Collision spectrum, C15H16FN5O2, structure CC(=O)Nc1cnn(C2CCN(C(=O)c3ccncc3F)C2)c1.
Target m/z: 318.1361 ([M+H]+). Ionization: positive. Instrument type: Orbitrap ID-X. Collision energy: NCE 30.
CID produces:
318.136 20
300.125 3
276.125 8
193.077 100
126.066 6
124.019 35
